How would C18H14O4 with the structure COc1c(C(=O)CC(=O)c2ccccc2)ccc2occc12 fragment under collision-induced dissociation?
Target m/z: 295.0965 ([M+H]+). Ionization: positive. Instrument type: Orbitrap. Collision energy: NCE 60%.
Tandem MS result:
S (above 30% of base peak):
105.0332 [C7H5O+], 175.0388 [C10H7O3+], 178.0259
M (5-30%):
68.9968 [C3HO2+], 91.0539 [C7H7+], 95.0488, 119.0489 [C8H7O+], 160.0152 [C9H4O3+]
W (below 5%):
53.0384, 77.0383 [C6H5+], 89.0383 [C7H5+], 132.0203 [C8H4O2+], 147.0437 [C9H7O2+]
